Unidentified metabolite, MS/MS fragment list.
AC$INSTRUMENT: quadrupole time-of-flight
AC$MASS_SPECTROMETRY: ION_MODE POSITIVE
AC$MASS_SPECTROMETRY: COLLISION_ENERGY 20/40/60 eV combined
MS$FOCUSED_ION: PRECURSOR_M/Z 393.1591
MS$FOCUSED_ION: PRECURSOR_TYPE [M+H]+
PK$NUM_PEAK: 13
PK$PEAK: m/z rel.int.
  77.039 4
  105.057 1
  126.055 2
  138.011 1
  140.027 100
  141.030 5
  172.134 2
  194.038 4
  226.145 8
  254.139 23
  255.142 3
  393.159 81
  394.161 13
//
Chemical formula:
C20H25ClN2O4
Detected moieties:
amide; lactam; benzene ring; aryl chloride
Structure, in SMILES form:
O=C(C1CC(=O)N(c2ccccc2Cl)C1)N1CCOCC2(CCOCC2)C1
